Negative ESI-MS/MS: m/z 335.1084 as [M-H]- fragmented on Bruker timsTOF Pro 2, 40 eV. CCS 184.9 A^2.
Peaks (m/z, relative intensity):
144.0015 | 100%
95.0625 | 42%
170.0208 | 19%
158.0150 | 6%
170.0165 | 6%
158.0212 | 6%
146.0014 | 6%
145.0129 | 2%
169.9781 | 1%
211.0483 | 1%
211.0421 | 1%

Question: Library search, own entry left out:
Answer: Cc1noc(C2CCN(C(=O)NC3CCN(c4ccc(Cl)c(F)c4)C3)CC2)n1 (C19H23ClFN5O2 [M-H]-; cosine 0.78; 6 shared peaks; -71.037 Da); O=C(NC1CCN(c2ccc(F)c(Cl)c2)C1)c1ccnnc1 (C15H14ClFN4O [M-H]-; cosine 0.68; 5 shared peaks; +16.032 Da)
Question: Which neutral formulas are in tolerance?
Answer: C16H18ClFN4O (+1.1 ppm), C16H26ClFS2 (+2.5 ppm), C14H22F2N2OS2 (+4.5 ppm), C10H23Cl2FN4O3 (+7.6 ppm), C9H17FN8O3S (+8.5 ppm); 77 CHNOPSFCl formulas within 10 ppm
Question: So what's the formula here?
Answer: C16H18ClFN4O
Question: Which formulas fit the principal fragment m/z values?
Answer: 144.0015 C6H4ClFN-
Question: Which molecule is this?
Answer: N-[1-(4-chloro-3-fluorophenyl)pyrrolidin-3-yl]-1,3-dimethyl-1H-pyrazole-5-carboxamide
Question: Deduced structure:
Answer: Cc1cc(C(=O)NC2CCN(c3ccc(Cl)c(F)c3)C2)n(C)n1
